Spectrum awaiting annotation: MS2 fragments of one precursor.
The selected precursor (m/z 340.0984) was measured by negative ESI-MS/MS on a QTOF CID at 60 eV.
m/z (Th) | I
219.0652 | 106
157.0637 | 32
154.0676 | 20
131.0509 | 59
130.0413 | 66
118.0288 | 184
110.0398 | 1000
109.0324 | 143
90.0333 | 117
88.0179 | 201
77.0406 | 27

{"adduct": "[M-H]-", "neutral_mass": "341.1063", "precursor_ion": "C19H15FNO4-", "formula": "C19H16FNO4", "groups": "carboxylic acid, amide, benzene ring, aryl fluoride", "smiles": "O1CCC2(CC2C(=O)Nc2cc(C(=O)O)ccc2F)c2ccccc21"}
